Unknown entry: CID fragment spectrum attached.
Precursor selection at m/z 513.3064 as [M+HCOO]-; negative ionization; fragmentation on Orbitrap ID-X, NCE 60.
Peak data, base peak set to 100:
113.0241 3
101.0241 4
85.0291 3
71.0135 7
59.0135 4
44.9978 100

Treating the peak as [M+HCOO]- leaves a neutral of 513.3064 - 44.9982 = 468.3082 Da.
At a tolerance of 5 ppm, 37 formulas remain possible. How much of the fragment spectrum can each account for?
C26H44O7 -1.1 ppm, 100%
C23H36N10O +1.8 ppm, 100%
C25H47F3S2 +2.3 ppm, 100%
C27H48O2S2 -2.9 ppm, 100%
Tie-break: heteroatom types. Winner C26H44O7 (-1.1 ppm, RDBE 5); runner-up C23H36N10O needs more element kinds.
Observed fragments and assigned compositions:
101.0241 C4H5O3-, loss of C23H40O6
85.0291 C4H5O2-, loss of C23H40O7
71.0135 C3H3O2-, loss of C24H42O7
59.0135 C2H3O2-, loss of C25H42O7; acetate or sugar cross-ring ion
44.9978 CHO2-, loss of C26H44O7
Output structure CC1(O)CC23CCC4C(C)(C)C(OC5OC(CO)C(O)C(O)C5O)CCC4(C)C2CCC1C3, formula C26H44O7.
Which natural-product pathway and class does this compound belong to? Terpenoids > Diterpenoids
